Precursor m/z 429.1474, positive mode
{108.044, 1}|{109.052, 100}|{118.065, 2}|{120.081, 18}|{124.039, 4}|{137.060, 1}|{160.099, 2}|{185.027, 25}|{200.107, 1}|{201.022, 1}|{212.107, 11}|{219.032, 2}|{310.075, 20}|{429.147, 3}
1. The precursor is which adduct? [M+H]+
2. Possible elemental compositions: C22H24N2O5S (-1.1 ppm), C12H20ClF3N10O2 (-2.4 ppm), C21H27F2O3PS (+3.4 ppm), C19H22F6O4 (-4.9 ppm); 118 CHNOPSFCl formulas within 5 ppm
3. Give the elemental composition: C22H24N2O5S
4. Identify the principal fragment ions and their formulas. 310.075 C14H16NO5S+; 212.107 C14H14NO+; 185.027 C8H9O3S+; 120.081 C8H10N+; 109.052 C6H7NO+
5. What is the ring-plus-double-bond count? 12
6. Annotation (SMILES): c1ccoc1C(CNS(=O)(=O)c1cc(OC)ccc1OC)N1CCc2ccccc21
7. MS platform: Orbitrap ID-X
8. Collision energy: 20% (normalized)
